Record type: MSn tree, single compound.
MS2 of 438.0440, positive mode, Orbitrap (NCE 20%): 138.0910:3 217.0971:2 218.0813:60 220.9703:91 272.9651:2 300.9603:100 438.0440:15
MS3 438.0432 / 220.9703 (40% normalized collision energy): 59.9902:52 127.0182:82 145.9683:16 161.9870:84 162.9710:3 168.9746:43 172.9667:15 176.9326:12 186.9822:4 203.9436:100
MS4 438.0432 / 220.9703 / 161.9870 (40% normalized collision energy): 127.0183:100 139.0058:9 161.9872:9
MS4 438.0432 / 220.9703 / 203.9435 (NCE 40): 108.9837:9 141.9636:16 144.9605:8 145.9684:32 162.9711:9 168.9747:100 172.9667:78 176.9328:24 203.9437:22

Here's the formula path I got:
C19H18Cl2N3O3S+, minus C12H11NO3 gives C7H7Cl2N2S+, minus CHNS gives C6H6Cl2N+
C19H18Cl2N3O3S+, minus C12H11NO3 gives C7H7Cl2N2S+, minus H3N gives C7H4Cl2NS+
1. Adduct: [M+H]+
2. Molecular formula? C19H17Cl2N3O3S
3. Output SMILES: CCOc1ccc(NC(=O)C2CC(=O)N=C(Nc3ccc(Cl)c(Cl)c3)S2)cc1
